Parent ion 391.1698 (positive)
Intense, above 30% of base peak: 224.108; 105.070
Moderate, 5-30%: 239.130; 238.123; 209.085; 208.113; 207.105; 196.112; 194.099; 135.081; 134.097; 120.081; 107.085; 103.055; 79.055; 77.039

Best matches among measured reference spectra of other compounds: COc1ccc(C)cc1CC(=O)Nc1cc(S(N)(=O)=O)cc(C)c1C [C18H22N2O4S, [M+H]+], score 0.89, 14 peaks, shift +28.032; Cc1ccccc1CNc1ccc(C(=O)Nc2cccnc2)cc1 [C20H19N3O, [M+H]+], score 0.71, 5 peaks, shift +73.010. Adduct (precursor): [M+H]+. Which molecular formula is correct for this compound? C20H26N2O4S. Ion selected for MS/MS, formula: C20H27N2O4S+. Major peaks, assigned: 135.081 C9H11O+, 134.097 C9H12N+, 105.070 C8H9+, 79.055 C6H7+, 77.039 C6H5+. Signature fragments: 77.039 = phenyl. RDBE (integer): 9. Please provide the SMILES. c1c(C)ccc(OC)c1CC(=O)Nc1cc(S(=O)(=O)N(C)C)cc(C)c1C. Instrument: Bruker timsTOF Pro 2. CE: 60 eV. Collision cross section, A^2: 200.1.
